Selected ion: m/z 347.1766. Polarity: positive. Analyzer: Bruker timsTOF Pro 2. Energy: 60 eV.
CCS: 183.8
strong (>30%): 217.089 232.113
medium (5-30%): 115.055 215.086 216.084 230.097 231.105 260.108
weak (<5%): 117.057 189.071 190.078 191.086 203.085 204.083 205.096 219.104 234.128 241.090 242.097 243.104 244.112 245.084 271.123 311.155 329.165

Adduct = [M+H]+
Formula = C22H22N2O2
Rdbe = 13
Groups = amide, alcohol, benzene ring, pyridine, pyrrolidine
Smiles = Cc1nc2ccccc2c(-c2ccccc2)c1CC(=O)N1CCC(O)C1
